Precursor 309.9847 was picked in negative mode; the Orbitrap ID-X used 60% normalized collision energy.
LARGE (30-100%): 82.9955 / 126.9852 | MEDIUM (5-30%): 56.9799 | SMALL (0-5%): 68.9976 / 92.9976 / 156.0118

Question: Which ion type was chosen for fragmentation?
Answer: [M-H]-
Question: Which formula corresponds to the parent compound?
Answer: C12H9NO5S2
Question: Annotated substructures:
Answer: carboxylic acid, amide, sulfonamide, benzene ring, thiophene
Question: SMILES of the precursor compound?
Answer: O=C(O)c1ccc(C(=O)NS(=O)(=O)c2ccccc2)s1
